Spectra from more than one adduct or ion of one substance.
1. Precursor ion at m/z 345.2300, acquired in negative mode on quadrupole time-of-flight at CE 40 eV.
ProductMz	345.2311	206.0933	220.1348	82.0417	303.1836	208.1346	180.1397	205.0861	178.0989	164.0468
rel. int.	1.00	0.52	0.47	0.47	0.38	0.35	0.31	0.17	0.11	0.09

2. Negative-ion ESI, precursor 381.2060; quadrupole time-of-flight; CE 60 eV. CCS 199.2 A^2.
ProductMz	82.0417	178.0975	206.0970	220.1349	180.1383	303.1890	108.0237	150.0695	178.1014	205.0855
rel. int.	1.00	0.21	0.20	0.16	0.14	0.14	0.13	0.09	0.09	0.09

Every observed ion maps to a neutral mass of 346.2373 from 345.2300 as [M-H]-; 346.2366 from 381.2060 as [M+Cl]-.
{"formula": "C19H30N4O2", "fragments": "from the [M+Cl]- precursor, 180.1383 C11H18NO-, 178.0975 C9H12N3O-, 82.0417 C3H4N3-", "smiles": "c1cc(NC(=O)C2CC(=O)N(C3CCCC(C)C3C)C2)n(C(C)C)n1"}
